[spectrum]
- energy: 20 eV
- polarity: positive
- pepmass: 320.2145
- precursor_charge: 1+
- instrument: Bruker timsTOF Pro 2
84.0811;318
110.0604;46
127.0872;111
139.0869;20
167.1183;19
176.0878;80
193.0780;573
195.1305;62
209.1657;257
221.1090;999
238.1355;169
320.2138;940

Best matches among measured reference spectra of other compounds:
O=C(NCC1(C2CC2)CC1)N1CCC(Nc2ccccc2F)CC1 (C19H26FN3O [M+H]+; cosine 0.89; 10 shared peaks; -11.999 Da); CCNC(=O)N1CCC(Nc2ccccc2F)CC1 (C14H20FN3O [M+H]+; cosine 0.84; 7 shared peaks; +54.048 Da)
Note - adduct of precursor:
[M+H]+
Determine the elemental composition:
C18H26FN3O
Assign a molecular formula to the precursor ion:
C18H27FN3O+
Can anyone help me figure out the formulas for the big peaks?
238.1355 C12H17FN3O+; 221.1090 C12H14FN2O+; 209.1657 C12H21N2O+; 195.1305 C11H16FN2+; 193.0780 C10H10FN2O+; 176.0878 C11H11FN+; 127.0872 C6H11N2O+; 84.0811 C5H10N+
Can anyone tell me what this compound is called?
N-[(1-ethylcyclopropyl)methyl]-4-[(2-fluorophenyl)amino]piperidine-1-carboxamide
Structure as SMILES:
CCC1(CNC(=O)N2CCC(Nc3ccccc3F)CC2)CC1
